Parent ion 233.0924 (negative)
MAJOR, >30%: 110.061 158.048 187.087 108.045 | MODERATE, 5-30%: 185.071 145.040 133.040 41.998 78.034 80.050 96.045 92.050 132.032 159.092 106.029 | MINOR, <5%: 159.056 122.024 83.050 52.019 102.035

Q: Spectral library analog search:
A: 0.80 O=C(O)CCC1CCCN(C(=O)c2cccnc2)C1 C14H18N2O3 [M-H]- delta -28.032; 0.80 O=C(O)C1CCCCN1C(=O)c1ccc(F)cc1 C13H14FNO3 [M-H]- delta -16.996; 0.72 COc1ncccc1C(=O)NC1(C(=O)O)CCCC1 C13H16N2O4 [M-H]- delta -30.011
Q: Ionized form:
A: [M-H]-
Q: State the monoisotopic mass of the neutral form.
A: 234.1004
Q: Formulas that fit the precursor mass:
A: C7H15ClN6O (+0.4 ppm), C6H15N6O2P (+1.1 ppm), C7H14F4N2O2 (+2.3 ppm), C10H16F2N2S (-2.3 ppm), C12H14N2O3 (-3.3 ppm); 6 CHNOPSFCl formulas within 5 ppm
Q: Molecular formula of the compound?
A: C12H14N2O3
Q: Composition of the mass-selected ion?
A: C12H13N2O3-
Q: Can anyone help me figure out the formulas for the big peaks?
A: 187.087 C11H11N2O-; 185.071 C11H9N2O-; 158.048 C9H6N2O-; 110.061 C6H8NO-; 108.045 C6H6NO-
Q: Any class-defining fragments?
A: 41.998 = cyanate
Q: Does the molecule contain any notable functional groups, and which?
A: carboxylic acid; amide; pyridine; piperidine
Q: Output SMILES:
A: O=C(O)C1CCCCN1C(=O)c1cccnc1
Q: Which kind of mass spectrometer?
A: Orbitrap ID-X
Q: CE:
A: NCE 60%
